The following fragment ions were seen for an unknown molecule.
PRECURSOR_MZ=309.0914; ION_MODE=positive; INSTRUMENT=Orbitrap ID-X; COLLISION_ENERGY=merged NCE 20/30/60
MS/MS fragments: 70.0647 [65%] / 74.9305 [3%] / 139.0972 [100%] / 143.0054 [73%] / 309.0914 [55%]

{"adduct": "[M+H]+", "neutral_mass": "308.0840", "diagnostic_ions": "70.0647 = pyrrolinium (proline/pyrrolidine immonium)", "formula": "C14H14ClFN4O", "rdbe": "9", "smiles": "O=C(Cc1c(F)cccc1Cl)N1CCC(n2nccn2)C1"}
